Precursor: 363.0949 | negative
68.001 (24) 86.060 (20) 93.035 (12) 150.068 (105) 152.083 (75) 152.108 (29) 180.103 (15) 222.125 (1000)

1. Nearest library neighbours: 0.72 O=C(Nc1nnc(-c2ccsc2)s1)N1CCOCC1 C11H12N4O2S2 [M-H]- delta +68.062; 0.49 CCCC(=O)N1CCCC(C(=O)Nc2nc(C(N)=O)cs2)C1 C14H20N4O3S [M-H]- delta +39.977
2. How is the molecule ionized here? [M-H]-
3. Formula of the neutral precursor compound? C16H20N4O2S2
4. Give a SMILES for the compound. CC(C)C(=O)N1CCC(C(=O)Nc2nc(-c3cccs3)ns2)CC1
5. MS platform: Bruker timsTOF Pro 2
6. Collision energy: 60 eV
7. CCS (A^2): 194.2
